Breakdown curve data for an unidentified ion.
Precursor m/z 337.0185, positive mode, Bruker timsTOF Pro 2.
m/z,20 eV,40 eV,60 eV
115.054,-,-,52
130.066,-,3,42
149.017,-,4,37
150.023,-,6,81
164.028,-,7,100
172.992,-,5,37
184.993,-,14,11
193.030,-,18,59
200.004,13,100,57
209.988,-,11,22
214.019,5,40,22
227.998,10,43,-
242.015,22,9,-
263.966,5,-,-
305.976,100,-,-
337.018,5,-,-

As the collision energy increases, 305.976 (C11H10Cl2NO3S+) gives way to 164.028 (C9H7ClN+) as the dominant ion.
1. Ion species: [M+H]+
2. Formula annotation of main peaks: 305.976 C11H10Cl2NO3S+; 242.015 C11H10Cl2NO+; 227.998 C10H8Cl2NO+; 214.019 C10H10Cl2N+; 209.988 C10H6Cl2N+; 200.004 C9H8Cl2N+; 172.992 C8H7Cl2+; 164.028 C9H7ClN+
3. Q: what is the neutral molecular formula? C12H14Cl2N2O3S
4. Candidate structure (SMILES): C(C(=O)N1CCc2cc(Cl)cc(Cl)c2C1)S(=O)(=O)NC
